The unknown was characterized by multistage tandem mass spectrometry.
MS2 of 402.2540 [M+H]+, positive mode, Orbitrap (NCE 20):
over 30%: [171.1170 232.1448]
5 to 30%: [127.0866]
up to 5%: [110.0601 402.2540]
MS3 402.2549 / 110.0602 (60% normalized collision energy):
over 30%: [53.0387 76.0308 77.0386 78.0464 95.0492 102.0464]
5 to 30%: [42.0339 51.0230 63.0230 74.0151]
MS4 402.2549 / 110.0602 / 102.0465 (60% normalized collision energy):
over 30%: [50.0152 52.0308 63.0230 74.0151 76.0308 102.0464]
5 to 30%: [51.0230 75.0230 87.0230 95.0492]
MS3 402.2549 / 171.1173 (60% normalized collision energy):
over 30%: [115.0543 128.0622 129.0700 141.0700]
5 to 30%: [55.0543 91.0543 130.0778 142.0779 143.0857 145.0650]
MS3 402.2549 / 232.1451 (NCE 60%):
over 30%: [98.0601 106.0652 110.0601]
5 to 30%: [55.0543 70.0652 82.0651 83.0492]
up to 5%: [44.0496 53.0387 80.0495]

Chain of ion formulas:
C26H32N3O+, minus C20H24N2 gives C6H8NO+
C26H32N3O+, minus C13H17N3O gives C13H15+
C26H32N3O+, minus C13H14 gives C13H18N3O+
{"formula": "C26H31N3O", "class": "Imidazolidines", "smiles": "O=C1NCN(c2ccccc2)C12CCN(C1CCC3CCCc4cccc1c43)CC2"}
